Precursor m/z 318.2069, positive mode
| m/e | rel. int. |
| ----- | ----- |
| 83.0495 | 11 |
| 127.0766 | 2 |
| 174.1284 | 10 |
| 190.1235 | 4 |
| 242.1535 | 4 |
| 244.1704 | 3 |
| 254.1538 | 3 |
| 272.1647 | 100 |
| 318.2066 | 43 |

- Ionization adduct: [M+H]+
- what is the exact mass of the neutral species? 317.1991
- what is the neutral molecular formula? C19H27NO3
- Double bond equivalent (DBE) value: 7
- Substructure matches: amide; alcohol; benzene ring; piperidine
- Annotation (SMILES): CCOCC1(C(=O)N2CCC(c3ccccc3)C(CO)C2)CC1
- Chemical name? [(3R,4R)-1-[1-(ethoxymethyl)cyclopropanecarbonyl]-4-phenylpiperidin-3-yl]methanol
- Which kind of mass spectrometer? Bruker timsTOF Pro 2
- Which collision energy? 20 eV
- CCS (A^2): 173.9
